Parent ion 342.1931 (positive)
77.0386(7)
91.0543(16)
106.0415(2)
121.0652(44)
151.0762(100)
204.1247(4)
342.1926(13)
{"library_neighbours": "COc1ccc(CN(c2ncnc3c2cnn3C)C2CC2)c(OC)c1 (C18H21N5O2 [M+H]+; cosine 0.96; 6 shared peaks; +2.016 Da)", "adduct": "[M+H]+", "candidate_formulas": "C15H32FNO2S2 (-0.1 ppm), C10H25ClFN9O (+1.1 ppm), C18H23N5O2 (+1.9 ppm), C12H25F2N5O4 (-4.8 ppm), C15H29F2NO3S (+6.5 ppm); 33 CHNOPSFCl formulas within 10 ppm", "formula": "C18H23N5O2", "precursor_ion": "C18H24N5O2+", "fragments": "204.1247 C10H14N5+, 151.0762 C9H11O2+, 121.0652 C8H9O+, 91.0543 C7H7+, 77.0386 C6H5+", "diagnostic_ions": "121.0652 = methoxybenzyl; 91.0543 = benzyl/tropylium; 77.0386 = phenyl", "smiles": "CCN(Cc1ccc(OC)cc1OC)c1nc(C)nc2c1cnn2C", "instrument": "Bruker timsTOF Pro 2", "collision_energy": "20/40/60 eV combined", "ccs": "179.1"}
